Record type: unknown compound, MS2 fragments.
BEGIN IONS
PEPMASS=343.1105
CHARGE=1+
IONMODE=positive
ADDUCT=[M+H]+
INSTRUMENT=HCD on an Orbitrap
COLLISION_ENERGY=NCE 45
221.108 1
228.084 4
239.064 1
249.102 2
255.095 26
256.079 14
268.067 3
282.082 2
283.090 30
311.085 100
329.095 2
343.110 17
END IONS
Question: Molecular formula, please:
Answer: C18H18N2O3S
Question: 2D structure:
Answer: COC(=O)c1sc2nc3c(c(-c4ccc(C)o4)c2c1N)CCCC3
